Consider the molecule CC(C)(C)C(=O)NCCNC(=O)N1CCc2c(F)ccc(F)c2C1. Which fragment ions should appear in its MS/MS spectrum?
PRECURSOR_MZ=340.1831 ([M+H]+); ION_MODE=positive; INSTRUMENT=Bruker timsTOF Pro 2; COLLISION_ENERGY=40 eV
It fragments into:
170.0781 -- 100 = C9H10F2N+
87.0552 -- 69 = C3H7N2O+
153.0515 -- 29 = C9H7F2+
239.0990 -- 24 = C12H13F2N2O+
196.0568 -- 20 = C10H8F2NO+
128.1075 -- 18 = C7H14NO+
178.0467 -- 13 = C10H6F2N+
171.1133 -- 4 = C8H15N2O2+
133.0450 -- 4 = C9H6F+
141.0514 -- 3 = C8H7F2+
150.0723 -- 3
Collision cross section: 186.6
